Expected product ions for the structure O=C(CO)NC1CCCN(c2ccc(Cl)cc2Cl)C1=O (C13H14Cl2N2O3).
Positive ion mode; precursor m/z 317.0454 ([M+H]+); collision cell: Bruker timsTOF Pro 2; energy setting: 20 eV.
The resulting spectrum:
Tall (over 30%):
259.041 [C11H13Cl2N2O+] / 317.046 [C13H15Cl2N2O3+]
Medium (5 to 30%):
214.019 [C10H10Cl2N+] / 269.025 [C12H11Cl2N2O+] / 299.036 [C13H13Cl2N2O2+]
Short (up to 5%):
241.030 [C11H11Cl2N2+]
